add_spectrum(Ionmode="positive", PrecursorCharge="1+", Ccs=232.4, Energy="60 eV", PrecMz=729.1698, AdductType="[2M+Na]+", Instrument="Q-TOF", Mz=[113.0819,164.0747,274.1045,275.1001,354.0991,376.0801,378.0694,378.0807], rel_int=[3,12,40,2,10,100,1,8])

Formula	C14H18F3NO4S
Fragments	376.0801 C14H18F3NNaO4S+; 164.0747 C6H14NO2S+; 113.0819 C6H11NO+
Smiles	CC(CS(C)(=O)=O)N(C)C(=O)COc1ccc(C(F)(F)F)cc1
